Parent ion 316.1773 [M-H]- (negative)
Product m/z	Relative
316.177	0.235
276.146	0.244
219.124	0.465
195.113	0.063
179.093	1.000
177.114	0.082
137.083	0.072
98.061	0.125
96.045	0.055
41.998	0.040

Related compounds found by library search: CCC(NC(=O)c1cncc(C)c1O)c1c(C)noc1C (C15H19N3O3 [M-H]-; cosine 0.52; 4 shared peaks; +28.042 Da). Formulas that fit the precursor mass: C13H27ClF3N3 (+0.1 ppm), C16H23N5O2 (-1.9 ppm), C11H23F4N5O (+2.2 ppm), C15H27NO6 (+2.3 ppm), C11H26F3N5S (-4.8 ppm); 8 CHNOPSFCl formulas within 5 ppm. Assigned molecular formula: C16H23N5O2. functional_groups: amide; lactam. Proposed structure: O=C(CC1CCCC(=O)N1)NCc1nnc(C2CC2)n1C1CC1. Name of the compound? N-[(4,5-dicyclopropyl-4H-1,2,4-triazol-3-yl)methyl]-2-(6-oxopiperidin-2-yl)acetamide. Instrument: Orbitrap ID-X. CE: NCE 30.
